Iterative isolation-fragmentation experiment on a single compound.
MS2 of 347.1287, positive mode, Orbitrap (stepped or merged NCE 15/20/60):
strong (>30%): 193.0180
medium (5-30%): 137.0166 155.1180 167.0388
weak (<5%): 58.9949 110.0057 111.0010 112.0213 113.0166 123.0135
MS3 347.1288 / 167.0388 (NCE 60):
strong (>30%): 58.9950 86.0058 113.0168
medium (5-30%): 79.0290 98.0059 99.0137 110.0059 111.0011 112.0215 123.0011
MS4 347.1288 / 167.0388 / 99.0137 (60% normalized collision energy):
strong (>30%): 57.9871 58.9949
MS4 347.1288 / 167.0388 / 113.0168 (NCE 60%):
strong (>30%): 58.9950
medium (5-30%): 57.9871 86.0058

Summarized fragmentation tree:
C15H19N6O2S+, minus C9H12N2O2 gives C6H7N4S+, minus C2H2N2 gives C4H5N2S+
ADDUCT	[M+H]+
FORMULA	C15H18N6O2S
SMILES	O=C1CCC(NC(=O)Nc2cn[nH]c2-c2nccs2)C2(CCC2)N1
